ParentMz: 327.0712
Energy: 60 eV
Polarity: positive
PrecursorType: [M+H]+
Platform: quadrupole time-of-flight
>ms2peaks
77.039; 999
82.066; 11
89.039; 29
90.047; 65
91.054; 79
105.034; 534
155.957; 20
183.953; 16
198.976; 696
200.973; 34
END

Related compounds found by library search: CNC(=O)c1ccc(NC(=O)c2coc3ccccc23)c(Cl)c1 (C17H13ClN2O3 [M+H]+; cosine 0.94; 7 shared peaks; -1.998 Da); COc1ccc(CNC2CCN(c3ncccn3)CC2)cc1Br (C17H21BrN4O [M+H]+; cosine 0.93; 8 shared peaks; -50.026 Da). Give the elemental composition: C14H19BrN2O2. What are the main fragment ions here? 198.976 C8H8BrO+; 105.034 C7H5O+; 91.054 C7H7+; 90.047 C7H6+; 77.039 C6H5+. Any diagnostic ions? 91.054 = benzyl/tropylium; 77.039 = phenyl. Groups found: amide; methoxy; tertiary amine; benzene ring; pyrrolidine; aryl bromide. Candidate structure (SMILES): COc1ccc(CN2CC(C)C(C(N)=O)C2)cc1Br.
